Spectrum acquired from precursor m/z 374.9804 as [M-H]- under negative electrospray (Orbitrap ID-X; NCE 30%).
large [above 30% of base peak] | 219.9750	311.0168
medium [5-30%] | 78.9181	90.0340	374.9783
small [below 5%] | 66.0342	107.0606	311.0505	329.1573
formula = C16H13BrN2O2S
smiles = Cc1cccc(NS(=O)(=O)c2ccc(Br)c3ccccc23)n1
